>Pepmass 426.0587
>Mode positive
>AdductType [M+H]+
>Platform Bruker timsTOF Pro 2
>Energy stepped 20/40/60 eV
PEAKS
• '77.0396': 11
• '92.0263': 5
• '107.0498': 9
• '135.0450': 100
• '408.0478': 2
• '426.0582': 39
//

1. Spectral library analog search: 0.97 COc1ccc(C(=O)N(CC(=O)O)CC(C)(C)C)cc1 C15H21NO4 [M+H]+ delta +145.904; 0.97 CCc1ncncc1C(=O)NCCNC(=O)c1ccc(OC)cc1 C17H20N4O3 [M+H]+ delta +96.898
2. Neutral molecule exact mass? 425.0504
3. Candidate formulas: C20H15N3O4S2 (+2.4 ppm), C15H17ClFNO10 (-2.5 ppm), C17H19ClF3NO2S2 (+3.9 ppm); 260 CHNOPSFCl formulas within 10 ppm
4. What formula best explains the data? C20H15N3O4S2
5. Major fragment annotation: 135.0450 C8H7O2+; 107.0498 C7H7O+; 77.0396 C6H5+
6. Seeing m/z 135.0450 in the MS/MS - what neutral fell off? C12H9N3O2S2
7. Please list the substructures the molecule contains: amide, methoxy, benzene ring, furan, thiophene, thiazole
8. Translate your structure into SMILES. c1cc(C(=O)Nc2nc(-c3cccs3)c(NC(=O)c3ccco3)s2)ccc1OC
